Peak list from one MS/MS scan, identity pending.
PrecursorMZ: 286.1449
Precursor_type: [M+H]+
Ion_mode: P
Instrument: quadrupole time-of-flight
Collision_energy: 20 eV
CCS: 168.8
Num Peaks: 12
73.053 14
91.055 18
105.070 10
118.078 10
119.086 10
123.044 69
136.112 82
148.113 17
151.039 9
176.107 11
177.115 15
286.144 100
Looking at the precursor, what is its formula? C17H20NO3+. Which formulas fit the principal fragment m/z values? 177.115 C11H15NO+, 148.113 C10H14N+, 136.112 C9H14N+, 123.044 C7H7O2+, 91.055 C7H7+. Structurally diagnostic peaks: 91.055 = benzyl/tropylium. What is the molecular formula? C17H19NO3. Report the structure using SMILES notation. O=C(COc1ccc(O)cc1)NCCCc1ccccc1.
